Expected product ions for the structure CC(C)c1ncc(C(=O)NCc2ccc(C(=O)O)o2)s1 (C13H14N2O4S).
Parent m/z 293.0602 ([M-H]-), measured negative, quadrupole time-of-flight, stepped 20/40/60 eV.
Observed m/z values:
m/z=118.0300; intensity=3.7
m/z=120.0453; intensity=2.9
m/z=122.0237; intensity=2.7
m/z=126.0377; intensity=11.7
m/z=146.0250; intensity=5.0
m/z=147.0326; intensity=6.2
m/z=148.0402; intensity=15.0
m/z=152.0177; intensity=18.6
m/z=163.0512; intensity=2.2
m/z=169.0438; intensity=77.8
m/z=179.0040; intensity=9.8
m/z=180.0124; intensity=100.0
m/z=215.0829; intensity=3.8
m/z=249.0708; intensity=46.5
Collision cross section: 181.3
